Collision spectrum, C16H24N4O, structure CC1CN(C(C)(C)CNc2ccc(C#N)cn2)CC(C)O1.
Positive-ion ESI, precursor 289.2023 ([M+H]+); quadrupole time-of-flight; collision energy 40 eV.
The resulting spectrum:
<peaks>
- 98.0966 (31) "C6H12N+"
- 103.0297 (4) "C6H3N2+"
- 116.1073 (28) "C6H14NO+"
- 119.0606 (2)
- 120.0559 (44) "C6H6N3+"
- 132.0560 (22) "C7H6N3+"
- 133.0757 (6)
- 170.1541 (3) "C10H20NO+"
- 174.1032 (100) "C10H12N3+"
</peaks>
CCS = 173.2
